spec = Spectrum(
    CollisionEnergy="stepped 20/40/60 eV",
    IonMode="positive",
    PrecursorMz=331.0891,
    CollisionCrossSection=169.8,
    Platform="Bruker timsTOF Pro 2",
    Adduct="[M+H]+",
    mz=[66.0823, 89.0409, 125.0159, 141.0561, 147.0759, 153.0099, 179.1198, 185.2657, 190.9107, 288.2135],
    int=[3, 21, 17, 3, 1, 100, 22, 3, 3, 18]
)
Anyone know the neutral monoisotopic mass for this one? 330.0805
Formula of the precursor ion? C14H20ClN2O3S+
Diagnostic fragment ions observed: 125.0159 = chlorobenzyl
State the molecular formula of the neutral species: C14H19ClN2O3S
Ring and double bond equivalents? 6
What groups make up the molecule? amide, sulfonamide, benzene ring, pyrrolidine, aryl chloride
Annotation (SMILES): CCNS(=O)(=O)C1CCN(C(=O)c2ccc(Cl)cc2C)C1
